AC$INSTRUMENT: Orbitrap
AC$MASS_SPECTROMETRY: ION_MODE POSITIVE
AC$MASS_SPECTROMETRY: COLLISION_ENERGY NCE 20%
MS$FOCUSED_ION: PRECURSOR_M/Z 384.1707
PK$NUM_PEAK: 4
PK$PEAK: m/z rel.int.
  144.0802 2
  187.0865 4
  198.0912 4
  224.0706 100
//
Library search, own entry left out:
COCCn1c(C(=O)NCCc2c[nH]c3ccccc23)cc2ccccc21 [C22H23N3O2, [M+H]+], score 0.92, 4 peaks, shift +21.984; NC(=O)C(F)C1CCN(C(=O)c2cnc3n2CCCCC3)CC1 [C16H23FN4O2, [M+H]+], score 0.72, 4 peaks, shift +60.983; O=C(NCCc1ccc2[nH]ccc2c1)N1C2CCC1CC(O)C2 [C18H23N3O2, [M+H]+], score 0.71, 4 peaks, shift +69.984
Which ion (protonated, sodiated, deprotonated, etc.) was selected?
[M+H]+
Give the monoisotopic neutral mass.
383.1634
Elemental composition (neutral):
C24H21N3O2
Assign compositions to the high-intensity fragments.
224.0706 C14H10NO2+; 198.0912 C13H12NO+; 187.0865 C11H11N2O+
Identify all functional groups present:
amide; benzene ring; indole; furan
What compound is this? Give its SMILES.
c12ccccc1[nH]cc2CCNC(=O)c1cc2occc2n1Cc1ccccc1
